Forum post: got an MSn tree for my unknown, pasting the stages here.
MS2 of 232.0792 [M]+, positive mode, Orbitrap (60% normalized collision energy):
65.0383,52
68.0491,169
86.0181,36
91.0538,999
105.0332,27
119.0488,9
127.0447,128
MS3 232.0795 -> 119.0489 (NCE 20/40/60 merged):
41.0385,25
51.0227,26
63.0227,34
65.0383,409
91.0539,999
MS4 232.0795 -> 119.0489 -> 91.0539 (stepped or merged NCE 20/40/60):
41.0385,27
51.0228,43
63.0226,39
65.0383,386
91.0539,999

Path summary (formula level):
C13H14NOS+ -(C5H7NS)-> C8H7O+ -(CO)-> C7H7+
- Composition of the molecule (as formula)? C13H14NOS+
- Elucidated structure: Cc1sc[n+](CC(=O)c2ccccc2)c1C
- Which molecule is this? Alagebrium
